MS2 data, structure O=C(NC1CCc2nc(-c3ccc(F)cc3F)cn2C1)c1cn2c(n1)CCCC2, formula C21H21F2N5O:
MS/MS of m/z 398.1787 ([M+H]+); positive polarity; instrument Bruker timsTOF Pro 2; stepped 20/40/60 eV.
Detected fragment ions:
small, <5% | 107.025 [C5H3N2O+], 123.093, 194.066 [C10H8F2N2+], 251.100, 276.095 [C14H12F2N3O+]
medium, 5-30% | 233.090 [C13H11F2N2+]
large, >30% | 149.072 [C8H9N2O+], 398.180 [C21H22F2N5O+]
